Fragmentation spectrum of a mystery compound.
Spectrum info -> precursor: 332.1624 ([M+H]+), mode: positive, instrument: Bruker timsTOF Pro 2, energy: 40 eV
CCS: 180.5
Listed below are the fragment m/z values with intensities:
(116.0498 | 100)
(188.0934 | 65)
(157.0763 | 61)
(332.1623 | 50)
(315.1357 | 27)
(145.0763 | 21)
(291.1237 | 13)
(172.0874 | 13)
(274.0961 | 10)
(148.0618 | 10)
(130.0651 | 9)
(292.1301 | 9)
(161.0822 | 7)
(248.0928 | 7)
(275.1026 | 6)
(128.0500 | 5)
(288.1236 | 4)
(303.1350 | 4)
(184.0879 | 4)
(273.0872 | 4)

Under [M+H]+, neutral M equals 332.1624 - 1.0073 = 331.1551 Da.
44 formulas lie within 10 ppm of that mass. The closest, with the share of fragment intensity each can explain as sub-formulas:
C15H18FN7O -1.7 ppm, 87%
C18H17N7 +1.8 ppm, 100%
C17H22ClN5 -3.8 ppm, 88%
C17H21N3O4 +5.8 ppm, 97%
We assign C18H17N7, which fits the MS/MS peaks best (+1.8 ppm; RDBE = 14).
Assign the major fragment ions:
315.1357 C18H15N6+, loss of ammonia (H3N)
291.1237 C15H13N7+, loss of C3H5
274.0961 C15H10N6+, loss of C3H8N
188.0934 C9H10N5+, loss of C9H8N2
172.0874 C10H10N3+, loss of C8H8N4
157.0763 C10H9N2+, loss of C8H9N5
145.0763 C9H9N2+, loss of C9H9N5
Cleaved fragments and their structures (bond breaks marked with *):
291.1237 *n1cnc2c(NCc3nc(C)c4ccccc4n3)ncnc21
188.0934 *CNc1ncnc2c1ncn2C1CC1
172.0874 *NCc1nc(C)c2ccccc2n1
157.0763 *Cc1nc(C)c2ccccc2n1
Identified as 9-cyclopropyl-N-[(4-methylquinazolin-2-yl)methyl]-9H-purin-6-amine (C18H17N7); SMILES: Cc1nc(CNc2ncnc3c2ncn3C2CC2)nc2ccccc12
